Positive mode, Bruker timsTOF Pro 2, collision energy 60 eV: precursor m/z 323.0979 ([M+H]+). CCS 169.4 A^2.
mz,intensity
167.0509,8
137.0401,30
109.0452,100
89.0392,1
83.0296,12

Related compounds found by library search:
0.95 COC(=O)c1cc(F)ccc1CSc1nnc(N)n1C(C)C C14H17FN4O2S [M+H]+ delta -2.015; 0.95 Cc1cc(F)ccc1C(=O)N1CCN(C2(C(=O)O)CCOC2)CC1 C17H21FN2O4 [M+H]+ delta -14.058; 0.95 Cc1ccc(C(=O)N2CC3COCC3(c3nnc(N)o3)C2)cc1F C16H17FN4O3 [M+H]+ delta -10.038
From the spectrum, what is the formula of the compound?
C14H15FN4O2S
Determine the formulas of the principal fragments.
167.0509 C9H8FO2+; 137.0401 C8H6FO+; 109.0452 C7H6F+
Characteristic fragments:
109.0452 = fluorobenzyl
2D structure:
S(Cc1ccc(F)cc1C(=O)OC)c1nnc(N)n1C1CC1
